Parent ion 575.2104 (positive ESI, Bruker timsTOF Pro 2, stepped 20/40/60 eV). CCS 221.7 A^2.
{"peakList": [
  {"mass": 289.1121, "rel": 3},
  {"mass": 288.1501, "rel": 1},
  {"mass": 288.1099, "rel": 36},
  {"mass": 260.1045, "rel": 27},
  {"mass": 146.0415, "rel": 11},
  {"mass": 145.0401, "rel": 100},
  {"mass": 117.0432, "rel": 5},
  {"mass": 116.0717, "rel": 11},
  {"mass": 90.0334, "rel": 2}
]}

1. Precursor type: [2M+H]+
2. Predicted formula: C13H13N5O3
3. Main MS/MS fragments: 288.1099 C13H14N5O3+, 116.0717 C5H10NO2+
4. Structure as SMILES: c1cc(C(=O)N2CCC(C(=O)O)C2)ccc1-n1cnnn1
